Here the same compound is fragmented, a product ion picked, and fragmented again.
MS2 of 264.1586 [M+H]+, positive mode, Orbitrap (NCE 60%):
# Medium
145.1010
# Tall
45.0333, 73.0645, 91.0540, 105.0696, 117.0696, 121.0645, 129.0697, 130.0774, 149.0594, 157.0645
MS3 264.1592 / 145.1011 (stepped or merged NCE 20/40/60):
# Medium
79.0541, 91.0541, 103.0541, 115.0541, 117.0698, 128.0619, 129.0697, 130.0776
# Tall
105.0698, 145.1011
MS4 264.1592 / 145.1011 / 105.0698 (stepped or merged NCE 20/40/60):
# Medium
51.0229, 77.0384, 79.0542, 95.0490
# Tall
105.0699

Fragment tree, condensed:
C15H22NO3+, minus C4H9NO3 gives C11H13+, minus C3H4 gives C8H9+
Elemental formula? C15H21NO3. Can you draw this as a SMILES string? COC(=O)c1ccc(C2CC(OCC)CCN2)cc1.
